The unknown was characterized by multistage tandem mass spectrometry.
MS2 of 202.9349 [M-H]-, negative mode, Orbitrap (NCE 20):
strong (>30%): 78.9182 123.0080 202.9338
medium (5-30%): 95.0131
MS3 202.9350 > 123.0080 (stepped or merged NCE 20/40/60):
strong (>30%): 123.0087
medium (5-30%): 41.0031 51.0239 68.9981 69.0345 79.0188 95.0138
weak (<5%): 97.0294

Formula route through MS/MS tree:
C6H4BrO3- -(BrH)-> C6H3O3-
{"formula": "C6H5BrO3", "smiles": "Oc1cc(O)c(Br)c(O)c1", "name": "2-bromobenzene-1,3,5-triol"}
